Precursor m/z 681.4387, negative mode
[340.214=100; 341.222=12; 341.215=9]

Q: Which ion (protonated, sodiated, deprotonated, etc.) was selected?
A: [2M-H]-
Q: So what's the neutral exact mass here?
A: 341.2216
Q: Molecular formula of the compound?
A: C19H27N5O
Q: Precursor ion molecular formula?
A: C38H53N10O2-
Q: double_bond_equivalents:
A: 9
Q: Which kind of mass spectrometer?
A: Bruker timsTOF Pro 2
Q: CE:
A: 20 eV
Q: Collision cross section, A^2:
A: 263.8
